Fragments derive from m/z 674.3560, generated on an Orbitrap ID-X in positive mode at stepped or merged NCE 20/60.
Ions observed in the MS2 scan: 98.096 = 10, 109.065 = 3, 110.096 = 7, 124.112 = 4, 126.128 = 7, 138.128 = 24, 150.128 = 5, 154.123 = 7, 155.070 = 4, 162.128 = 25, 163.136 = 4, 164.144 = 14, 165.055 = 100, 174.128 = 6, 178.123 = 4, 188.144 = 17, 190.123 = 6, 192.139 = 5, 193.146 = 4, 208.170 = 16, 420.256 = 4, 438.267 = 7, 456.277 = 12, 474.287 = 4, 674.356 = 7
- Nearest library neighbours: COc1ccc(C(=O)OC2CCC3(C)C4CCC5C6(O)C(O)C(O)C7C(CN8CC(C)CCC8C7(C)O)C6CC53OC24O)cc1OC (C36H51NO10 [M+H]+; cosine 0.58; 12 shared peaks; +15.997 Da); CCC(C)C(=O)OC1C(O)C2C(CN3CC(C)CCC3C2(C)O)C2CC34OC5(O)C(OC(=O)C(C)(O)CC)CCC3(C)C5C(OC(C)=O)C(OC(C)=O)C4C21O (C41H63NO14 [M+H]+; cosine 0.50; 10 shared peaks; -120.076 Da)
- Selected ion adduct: [M+H]+
- Empirical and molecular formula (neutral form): C36H51NO11
- Ontology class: Lipids and lipid-like molecules > Steroids and steroid derivatives > Steroidal alkaloids
- Identify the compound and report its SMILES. COc1ccc(C(=O)OC2CCC3(C)C4CCC5C6(O)CC(O)C7(O)C(CN8CC(C)CCC8C7(C)O)C6(O)CC53OC24O)cc1OC
- Which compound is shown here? veratridine
- Where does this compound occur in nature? Zieria smithii, Zanthoxylum ovalifolium, Xanthorrhoea preissii and others
